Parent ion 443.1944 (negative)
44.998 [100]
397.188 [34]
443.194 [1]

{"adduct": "[M+HCOO]-", "formula": "C21H26N4O4", "smiles": "C1c2cccc(OCC(=O)N3CCC(n4cc(NC(C)=O)cn4)C3)c2OC1(C)C", "instrument": "Orbitrap ID-X", "collision_energy": "15% (normalized)"}
